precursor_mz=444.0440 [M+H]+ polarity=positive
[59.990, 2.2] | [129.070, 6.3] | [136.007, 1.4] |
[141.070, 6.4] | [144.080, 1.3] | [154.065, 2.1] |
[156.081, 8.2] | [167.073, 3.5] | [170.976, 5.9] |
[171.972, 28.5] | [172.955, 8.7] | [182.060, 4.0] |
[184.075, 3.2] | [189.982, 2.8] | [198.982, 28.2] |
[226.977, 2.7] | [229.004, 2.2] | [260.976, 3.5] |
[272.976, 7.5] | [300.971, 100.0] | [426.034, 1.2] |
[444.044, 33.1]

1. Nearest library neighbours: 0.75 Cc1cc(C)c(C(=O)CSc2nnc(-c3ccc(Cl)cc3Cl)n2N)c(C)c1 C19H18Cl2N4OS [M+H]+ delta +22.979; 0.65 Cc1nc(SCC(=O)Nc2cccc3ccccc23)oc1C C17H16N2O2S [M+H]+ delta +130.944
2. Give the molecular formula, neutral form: C20H15Cl2N5OS
3. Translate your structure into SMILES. Nn1c(SCC(=O)Nc2ccc3ccccc3c2)nnc1-c1ccc(Cl)c(Cl)c1
4. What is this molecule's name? 2-{[4-amino-5-(3,4-dichlorophenyl)-4H-1,2,4-triazol-3-yl]sulfanyl}-N-(naphthalen-2-yl)acetamide
5. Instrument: Orbitrap ID-X
6. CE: merged NCE 20/30/60
